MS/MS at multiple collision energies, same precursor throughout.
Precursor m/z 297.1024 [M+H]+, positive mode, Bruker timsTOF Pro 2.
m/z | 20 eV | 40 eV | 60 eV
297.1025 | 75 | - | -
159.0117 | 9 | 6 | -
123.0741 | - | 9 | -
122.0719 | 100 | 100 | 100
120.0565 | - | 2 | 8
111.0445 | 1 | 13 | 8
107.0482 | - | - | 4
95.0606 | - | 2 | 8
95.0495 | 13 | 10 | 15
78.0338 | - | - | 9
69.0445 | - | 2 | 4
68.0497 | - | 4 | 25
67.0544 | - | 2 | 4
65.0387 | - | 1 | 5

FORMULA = C12H16N4O3S
SMILES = Cc1cc(S(=O)(=O)NC2CCCn3ncnc32)c(C)o1
